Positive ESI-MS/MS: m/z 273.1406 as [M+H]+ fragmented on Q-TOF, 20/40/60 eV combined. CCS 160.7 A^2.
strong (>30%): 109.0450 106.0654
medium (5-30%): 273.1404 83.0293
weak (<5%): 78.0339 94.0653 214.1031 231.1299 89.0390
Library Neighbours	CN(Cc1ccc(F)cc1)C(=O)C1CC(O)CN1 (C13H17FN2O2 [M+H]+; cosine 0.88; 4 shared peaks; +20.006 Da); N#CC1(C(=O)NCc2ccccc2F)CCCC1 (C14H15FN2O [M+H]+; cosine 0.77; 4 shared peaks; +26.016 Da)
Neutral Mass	272.1325
Candidate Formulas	C8H19ClF2N6 (+2.0 ppm), C16H17FN2O (+3.1 ppm), C10H19F3N2O3 (-5.3 ppm); 19 CHNOPSFCl formulas within 10 ppm
Formula	C16H17FN2O
Groups	amide; benzene ring; pyridine; aryl fluoride
Smiles	CC(=O)N(CCc1ccccn1)Cc1ccc(F)cc1
